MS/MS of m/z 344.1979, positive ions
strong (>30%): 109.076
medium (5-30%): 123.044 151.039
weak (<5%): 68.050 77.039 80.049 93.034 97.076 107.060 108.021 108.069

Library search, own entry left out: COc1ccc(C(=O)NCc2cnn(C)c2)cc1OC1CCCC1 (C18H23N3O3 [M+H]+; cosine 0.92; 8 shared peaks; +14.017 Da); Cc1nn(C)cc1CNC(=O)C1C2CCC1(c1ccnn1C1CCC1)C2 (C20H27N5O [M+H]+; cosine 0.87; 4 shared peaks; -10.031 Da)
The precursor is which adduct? [M+H]+
MONOISOTOPIC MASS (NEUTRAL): 343.1896
Which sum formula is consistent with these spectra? C19H25N3O3
Main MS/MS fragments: 151.039 C8H7O3+; 123.044 C7H7O2+; 109.076 C6H9N2+; 97.076 C5H9N2+
Substructure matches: amide; methoxy; benzene ring; pyrazole
Annotated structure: COc1ccc(C(=O)NCc2cnn(C)c2C)cc1OC1CCCC1
MS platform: Bruker timsTOF Pro 2
Collision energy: 60 eV
CCS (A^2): 198.7
